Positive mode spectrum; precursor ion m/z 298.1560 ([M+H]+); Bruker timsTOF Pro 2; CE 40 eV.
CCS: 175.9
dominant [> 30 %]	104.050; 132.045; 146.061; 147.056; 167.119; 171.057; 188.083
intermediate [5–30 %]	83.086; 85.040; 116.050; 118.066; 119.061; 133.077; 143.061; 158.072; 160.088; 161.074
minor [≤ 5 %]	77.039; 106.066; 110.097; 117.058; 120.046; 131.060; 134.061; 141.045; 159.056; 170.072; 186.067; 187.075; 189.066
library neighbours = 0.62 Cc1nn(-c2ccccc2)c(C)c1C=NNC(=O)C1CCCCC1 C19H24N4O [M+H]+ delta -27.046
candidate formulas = C14H20FN3O3 (-0.5 ppm), C9H21ClFN7O (+2.4 ppm), C17H19N3O2 (+3.4 ppm), C9H24ClN7S (-5.1 ppm); 21 CHNOPSFCl formulas within 10 ppm
formula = C17H19N3O2
fragments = 188.083 C10H10N3O+, 147.056 C8H7N2O+, 132.045 C8H6NO+
smiles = c1cc2cc(OCc3noc(C4CCCCC4)n3)ccc2[nH]1
